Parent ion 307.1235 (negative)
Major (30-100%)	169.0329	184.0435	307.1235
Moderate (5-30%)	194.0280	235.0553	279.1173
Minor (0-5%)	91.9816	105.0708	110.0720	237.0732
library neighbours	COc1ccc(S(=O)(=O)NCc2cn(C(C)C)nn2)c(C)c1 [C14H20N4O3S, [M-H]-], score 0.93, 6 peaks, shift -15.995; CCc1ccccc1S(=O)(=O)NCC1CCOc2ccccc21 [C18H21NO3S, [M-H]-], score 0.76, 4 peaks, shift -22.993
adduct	[M-H]-
formula	C14H20N4O2S
fragments	184.0435 C8H10NO2S-; 169.0329 C8H9O2S-; 110.0720 C5H8N3-
smiles	C(NS(=O)(=O)c1ccccc1CC)c1cn(C(C)C)nn1
instrument	Bruker timsTOF Pro 2
collision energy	20 eV
ccs	175.5
